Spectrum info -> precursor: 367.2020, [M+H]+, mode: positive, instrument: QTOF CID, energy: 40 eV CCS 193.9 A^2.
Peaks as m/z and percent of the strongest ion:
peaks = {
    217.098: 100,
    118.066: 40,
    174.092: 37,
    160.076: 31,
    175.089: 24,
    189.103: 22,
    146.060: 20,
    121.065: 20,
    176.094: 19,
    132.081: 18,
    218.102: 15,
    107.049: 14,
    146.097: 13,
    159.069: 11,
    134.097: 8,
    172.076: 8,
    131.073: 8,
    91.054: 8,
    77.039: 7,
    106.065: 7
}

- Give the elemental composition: C22H26N2O3
- Suggested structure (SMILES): CCC(C)c1ccccc1OCC(=O)N1CCCc2c(C(N)=O)cccc21
